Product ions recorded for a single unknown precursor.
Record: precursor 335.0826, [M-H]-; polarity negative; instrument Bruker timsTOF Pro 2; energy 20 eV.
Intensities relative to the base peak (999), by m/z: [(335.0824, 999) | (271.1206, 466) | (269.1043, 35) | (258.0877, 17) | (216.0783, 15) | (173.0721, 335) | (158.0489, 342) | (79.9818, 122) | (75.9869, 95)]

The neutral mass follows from [M-H]- as 335.0826 + 1.0073 = 336.0899 Da.
95 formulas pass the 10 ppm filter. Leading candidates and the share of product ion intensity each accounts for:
C9H19F3N4O2S2 -0.8 ppm, 100%
C11H17FN4O5S -1.5 ppm, 99%
C14H16N4O4S +1.9 ppm, 100%
C12H21N2O5PS -3.0 ppm, 100%
Fragment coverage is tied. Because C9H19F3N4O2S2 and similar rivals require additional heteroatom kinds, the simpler C14H16N4O4S is chosen (+1.9 ppm; RDBE 9).
Major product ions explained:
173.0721 C10H9N2O-, loss of C4H6N2O3S
79.9818 H2NO2S-, loss of C14H13N3O2
75.9869 CH2NOS-, loss of C13H13N3O3
Possible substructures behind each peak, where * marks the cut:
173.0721 *c1ccn(-c2ccc(OC)cc2)n1
79.9818 *S(N)(=O)=O
It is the C14H16N4O4S compound drawn as COc1ccc(-n2ccc(C(=O)N3CC(S(N)(=O)=O)C3)n2)cc1.
